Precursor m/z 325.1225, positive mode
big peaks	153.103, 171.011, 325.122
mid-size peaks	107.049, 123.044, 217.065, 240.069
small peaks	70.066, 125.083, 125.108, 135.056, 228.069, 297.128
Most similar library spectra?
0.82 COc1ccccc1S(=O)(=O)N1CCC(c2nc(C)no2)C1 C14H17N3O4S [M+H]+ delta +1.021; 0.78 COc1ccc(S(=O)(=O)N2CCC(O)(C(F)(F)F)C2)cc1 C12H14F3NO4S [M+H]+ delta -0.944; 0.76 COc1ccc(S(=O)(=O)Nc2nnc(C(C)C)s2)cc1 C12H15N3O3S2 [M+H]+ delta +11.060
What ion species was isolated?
[M+H]+
Proposed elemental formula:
C15H20N2O4S
What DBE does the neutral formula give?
7
Output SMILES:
C=CCN1CCC(N(C)S(=O)(=O)c2ccc(OC)cc2)C1=O
Proposed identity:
4-methoxy-N-methyl-N-[2-oxo-1-(prop-2-en-1-yl)pyrrolidin-3-yl]benzene-1-sulfonamide
MS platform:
Bruker timsTOF Pro 2
CE:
20 eV
